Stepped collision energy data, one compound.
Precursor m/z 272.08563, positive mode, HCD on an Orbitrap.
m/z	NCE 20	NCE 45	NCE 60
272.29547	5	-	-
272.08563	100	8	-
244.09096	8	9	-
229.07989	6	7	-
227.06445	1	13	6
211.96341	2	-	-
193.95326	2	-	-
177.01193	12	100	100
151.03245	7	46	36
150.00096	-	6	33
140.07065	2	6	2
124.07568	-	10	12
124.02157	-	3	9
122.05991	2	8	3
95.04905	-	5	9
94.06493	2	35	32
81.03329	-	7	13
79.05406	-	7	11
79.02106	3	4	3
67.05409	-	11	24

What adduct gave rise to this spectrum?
[M+H]+
So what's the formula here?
C14H13N3OS
Any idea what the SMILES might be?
O=c1c2c([nH]n1-c1nc3ccccc3s1)CCCC2
